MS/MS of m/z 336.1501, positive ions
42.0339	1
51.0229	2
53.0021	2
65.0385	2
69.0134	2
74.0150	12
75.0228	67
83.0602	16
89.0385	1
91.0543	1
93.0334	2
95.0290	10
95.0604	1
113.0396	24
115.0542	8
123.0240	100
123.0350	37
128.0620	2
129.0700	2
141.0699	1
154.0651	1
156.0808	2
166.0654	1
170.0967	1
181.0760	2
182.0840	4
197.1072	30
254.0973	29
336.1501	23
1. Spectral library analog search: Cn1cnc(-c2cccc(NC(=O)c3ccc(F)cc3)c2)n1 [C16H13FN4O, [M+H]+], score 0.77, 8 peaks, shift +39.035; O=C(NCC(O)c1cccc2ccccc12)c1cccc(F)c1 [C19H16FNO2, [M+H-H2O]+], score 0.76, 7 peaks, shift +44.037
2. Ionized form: [M+H]+
3. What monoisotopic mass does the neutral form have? 335.1434
4. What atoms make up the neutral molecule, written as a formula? C20H18FN3O
5. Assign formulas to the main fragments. 254.0973 C16H13FNO+; 197.1072 C13H13N2+; 182.0840 C12H10N2+; 123.0240 C7H4FO+; 115.0542 C9H7+; 95.0290 C6H4F+; 83.0602 C4H7N2+; 75.0228 C6H3+
6. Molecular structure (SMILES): Cn1cc(C2CN(C(=O)c3ccccc3F)Cc3ccccc32)cn1
7. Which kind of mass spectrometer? Orbitrap ID-X, MSn scans merged into one pseudo-MS2
8. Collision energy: stepped or merged NCE 20/30/40/60
